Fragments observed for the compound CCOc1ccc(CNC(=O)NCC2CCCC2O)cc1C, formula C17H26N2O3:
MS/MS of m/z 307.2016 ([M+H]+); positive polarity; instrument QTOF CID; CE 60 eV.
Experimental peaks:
low abundance, 0-5%:
79.0542 [C6H7+] / 93.0703 [C7H9+] / 98.0966 [C6H12N+] / 103.0545 [C8H7+]
less abundant, 5-30%:
77.0387 [C6H5+] / 81.0701 [C6H9+] / 91.0545 [C7H7+]
abundant, 30-100%:
121.0650 [C8H9O+]
CCS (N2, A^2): 176.9
